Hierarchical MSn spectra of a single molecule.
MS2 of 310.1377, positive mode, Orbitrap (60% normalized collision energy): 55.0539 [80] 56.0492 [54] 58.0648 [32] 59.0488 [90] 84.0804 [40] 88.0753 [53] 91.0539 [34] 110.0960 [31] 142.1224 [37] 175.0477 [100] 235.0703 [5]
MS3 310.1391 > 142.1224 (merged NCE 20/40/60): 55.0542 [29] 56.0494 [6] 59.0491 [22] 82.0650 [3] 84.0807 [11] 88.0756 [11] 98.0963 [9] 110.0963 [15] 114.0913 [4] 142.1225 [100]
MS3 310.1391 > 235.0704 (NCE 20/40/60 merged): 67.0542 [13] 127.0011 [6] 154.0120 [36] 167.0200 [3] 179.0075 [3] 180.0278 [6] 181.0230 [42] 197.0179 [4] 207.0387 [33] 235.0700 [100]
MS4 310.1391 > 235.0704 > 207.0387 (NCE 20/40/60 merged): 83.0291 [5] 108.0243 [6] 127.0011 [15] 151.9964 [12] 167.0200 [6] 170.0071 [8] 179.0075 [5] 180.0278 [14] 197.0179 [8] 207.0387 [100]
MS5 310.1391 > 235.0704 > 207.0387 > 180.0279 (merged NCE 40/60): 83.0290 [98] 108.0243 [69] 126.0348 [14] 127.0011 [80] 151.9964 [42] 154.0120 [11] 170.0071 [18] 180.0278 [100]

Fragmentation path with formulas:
C15H21FN3OS+ -(C7H5FN2S)-> C8H16NO+
C15H21FN3OS+ -(C3H9NO)-> C12H12FN2S+ -(C2H4)-> C10H8FN2S+ -(CHN)-> C9H7FNS+
{"adduct": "[M+H]+", "formula": "C15H20FN3OS", "smiles": "COCCN1CCC(Nc2nc3cccc(F)c3s2)CC1"}
